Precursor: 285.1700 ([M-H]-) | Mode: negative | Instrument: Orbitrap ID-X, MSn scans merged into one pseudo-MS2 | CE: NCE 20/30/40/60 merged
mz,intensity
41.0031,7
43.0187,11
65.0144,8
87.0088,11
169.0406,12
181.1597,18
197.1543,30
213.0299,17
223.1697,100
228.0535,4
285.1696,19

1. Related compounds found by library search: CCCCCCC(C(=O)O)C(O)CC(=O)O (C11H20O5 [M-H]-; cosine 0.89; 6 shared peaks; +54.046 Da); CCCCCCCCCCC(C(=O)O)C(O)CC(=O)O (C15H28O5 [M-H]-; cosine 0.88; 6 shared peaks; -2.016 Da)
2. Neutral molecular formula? C15H26O5
3. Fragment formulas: 223.1697 C14H23O2-, 197.1543 C12H21O2-, 181.1597 C12H21O-, 87.0088 C3H3O3-, 43.0187 C2H3O-
4. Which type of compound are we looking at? Fatty acids and conjugates
5. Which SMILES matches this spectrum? C(C=C)CCCCCCCC(C(=O)O)C(O)CC(=O)O
